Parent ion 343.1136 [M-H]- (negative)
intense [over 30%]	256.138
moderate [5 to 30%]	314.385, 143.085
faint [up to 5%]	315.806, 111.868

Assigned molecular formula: C15H21FN2O4S. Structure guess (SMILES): CCCC(O)CNC(=O)c1ccc(F)c(S(=O)(=O)NC2CC2)c1. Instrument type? Bruker timsTOF Pro 2. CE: 40 eV. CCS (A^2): 185.9.
